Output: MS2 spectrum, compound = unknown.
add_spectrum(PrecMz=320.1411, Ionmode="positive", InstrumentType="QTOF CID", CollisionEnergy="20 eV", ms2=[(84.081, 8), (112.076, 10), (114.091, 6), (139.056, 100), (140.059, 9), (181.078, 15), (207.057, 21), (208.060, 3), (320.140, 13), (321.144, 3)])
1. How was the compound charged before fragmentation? [M+H]+
2. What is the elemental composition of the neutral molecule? C16H18FN3O3
3. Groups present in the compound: lactam, methoxy, benzene ring, aryl fluoride
4. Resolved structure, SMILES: COc1ccc(Cc2noc(C3(C)CCCNC3=O)n2)cc1F
